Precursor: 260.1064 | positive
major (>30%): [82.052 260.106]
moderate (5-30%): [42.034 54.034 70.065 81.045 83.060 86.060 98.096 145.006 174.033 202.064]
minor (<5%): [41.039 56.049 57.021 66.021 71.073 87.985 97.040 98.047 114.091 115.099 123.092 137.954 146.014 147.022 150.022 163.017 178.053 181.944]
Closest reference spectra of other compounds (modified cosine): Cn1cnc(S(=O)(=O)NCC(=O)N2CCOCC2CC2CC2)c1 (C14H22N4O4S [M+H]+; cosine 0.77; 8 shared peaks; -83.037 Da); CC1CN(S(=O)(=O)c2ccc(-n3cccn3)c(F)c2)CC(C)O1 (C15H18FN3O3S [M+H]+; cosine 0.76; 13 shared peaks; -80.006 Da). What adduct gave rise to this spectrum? [M+H]+. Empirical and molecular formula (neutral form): C10H17N3O3S. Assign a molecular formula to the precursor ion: C10H18N3O3S+. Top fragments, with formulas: 83.060 C4H7N2+; 82.052 C4H6N2+; 81.045 C4H5N2+. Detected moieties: sulfonamide, imidazole. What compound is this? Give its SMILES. CC1CN(S(=O)(=O)c2cn(C)cn2)CCCO1. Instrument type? Orbitrap ID-X, MSn scans merged into one pseudo-MS2. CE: NCE 20/40/45/60 merged.
